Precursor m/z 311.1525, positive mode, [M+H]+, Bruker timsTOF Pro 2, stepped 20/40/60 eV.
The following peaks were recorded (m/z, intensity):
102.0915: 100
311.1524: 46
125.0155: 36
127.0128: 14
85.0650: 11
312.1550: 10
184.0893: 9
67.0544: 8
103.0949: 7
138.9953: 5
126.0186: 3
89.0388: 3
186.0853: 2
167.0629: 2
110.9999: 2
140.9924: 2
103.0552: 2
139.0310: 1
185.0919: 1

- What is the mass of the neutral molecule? 310.1448
- Precursor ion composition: C16H24ClN2O2+
- Major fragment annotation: 125.0155 C7H6Cl+, 102.0915 C5H12NO+, 85.0650 C5H9O+
- What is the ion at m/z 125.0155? C7H6Cl+
- Proposed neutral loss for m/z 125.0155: C9H18N2O2
- Best-fit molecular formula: C16H23ClN2O2
- Substructures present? urea, benzene ring, aryl chloride
- Enter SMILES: CC(C)(CNC(=O)NCC1CCOC1)c1ccccc1Cl
